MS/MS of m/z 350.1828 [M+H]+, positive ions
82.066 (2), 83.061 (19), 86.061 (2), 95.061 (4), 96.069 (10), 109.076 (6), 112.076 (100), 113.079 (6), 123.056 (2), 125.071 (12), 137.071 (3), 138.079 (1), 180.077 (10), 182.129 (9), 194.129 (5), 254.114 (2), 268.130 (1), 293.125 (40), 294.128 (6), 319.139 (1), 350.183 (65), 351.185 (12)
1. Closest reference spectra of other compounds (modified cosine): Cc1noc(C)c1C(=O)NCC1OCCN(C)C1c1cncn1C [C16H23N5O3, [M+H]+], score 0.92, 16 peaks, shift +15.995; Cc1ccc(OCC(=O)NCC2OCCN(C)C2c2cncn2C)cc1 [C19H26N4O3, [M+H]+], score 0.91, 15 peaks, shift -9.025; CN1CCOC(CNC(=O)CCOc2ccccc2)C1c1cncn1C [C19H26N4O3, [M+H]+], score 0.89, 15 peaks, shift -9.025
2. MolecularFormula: C16H23N5O4
3. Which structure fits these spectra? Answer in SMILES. COCc1cc(C(=O)NCC2OCCN(C)C2c2cncn2C)no1
4. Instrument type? Bruker timsTOF Pro 2
5. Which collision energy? 20/40/60 eV combined
6. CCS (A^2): 180.1
